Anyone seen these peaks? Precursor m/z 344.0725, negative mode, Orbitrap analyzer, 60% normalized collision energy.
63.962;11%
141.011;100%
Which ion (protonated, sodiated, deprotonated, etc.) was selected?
[M-H]-
Top-ranked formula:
C15H20ClNO4S
The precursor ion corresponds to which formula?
C15H19ClNO4S-
Inferred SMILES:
Cc1ccc(Cl)c(OC(C)C(=O)NC2CCS(=O)(=O)CC2)c1
